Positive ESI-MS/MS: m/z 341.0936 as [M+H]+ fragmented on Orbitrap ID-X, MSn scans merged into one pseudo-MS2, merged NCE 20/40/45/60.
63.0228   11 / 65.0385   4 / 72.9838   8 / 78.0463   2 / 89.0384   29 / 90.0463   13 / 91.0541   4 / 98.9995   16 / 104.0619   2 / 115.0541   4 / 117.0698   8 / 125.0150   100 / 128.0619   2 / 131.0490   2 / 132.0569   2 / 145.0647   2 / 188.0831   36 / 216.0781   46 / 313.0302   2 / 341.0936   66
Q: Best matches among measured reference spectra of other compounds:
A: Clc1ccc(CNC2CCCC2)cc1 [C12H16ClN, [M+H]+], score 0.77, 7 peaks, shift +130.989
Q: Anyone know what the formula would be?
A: C20H17ClO3
Q: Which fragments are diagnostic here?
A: 125.0150 = chlorobenzyl; 91.0541 = benzyl/tropylium
Q: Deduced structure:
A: O=c1oc2cc(OCc3ccccc3Cl)ccc2c2c1CCCC2
